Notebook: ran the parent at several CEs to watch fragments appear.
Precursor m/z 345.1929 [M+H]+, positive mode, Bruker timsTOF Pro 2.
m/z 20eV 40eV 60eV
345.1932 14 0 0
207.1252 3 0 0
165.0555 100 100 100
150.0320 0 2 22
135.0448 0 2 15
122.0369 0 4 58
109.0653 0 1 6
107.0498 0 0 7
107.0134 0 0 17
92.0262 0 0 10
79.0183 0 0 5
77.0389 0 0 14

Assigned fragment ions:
165.0555 C9H9O3+; 135.0448 C8H7O2+; 92.0262 C4H2N3+; 77.0389 C6H5+
Candidate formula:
C18H24N4O3
Give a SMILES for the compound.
CCn1cnnc1C1CCN(C(=O)c2ccc(OC)cc2OC)CC1
Identity:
1-(2,4-dimethoxybenzoyl)-4-(4-ethyl-4H-1,2,4-triazol-3-yl)piperidine
